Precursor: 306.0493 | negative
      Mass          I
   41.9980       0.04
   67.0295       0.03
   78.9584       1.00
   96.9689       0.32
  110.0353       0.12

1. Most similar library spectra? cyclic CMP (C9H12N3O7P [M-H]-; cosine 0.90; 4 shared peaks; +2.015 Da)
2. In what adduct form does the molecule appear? [M-H]-
3. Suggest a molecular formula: C9H14N3O7P
4. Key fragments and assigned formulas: 78.9584 O3P-, 67.0295 C3H3N2-, 41.9980 CNO-
5. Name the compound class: Nucleosides, nucleotides, and analogues > Pyrimidine nucleotides
6. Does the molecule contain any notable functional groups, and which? alcohol, phosphate, pyrimidine
7. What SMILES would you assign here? Nc1ccn(C2CC(O)C(COP(=O)(O)O)O2)c(=O)n1
8. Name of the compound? [(2R,3S,5R)-3-hydroxy-5-(2-hydroxy-4-iminopyrimidin-1-yl)oxolan-2-yl]methyl dihydrogen phosphate
9. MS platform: Orbitrap ID-X
10. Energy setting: 60% (normalized)
